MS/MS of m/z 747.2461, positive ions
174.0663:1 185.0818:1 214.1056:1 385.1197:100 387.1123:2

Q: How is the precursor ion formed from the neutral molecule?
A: [2M+Na]+
Q: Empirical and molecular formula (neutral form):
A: C18H22N2O4S
Q: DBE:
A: 9
Q: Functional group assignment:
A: amide, methoxy, sulfonamide, benzene ring
Q: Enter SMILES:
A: COc1ccc(S(=O)(=O)N(C)CC(=O)Nc2c(C)cccc2C)cc1
Q: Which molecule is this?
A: N-(2,6-dimethylphenyl)-2-(N-methyl-4-methoxybenzenesulfonamido)acetamide
Q: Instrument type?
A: Bruker timsTOF Pro 2
Q: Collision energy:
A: 60 eV
Q: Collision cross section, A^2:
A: 270.5
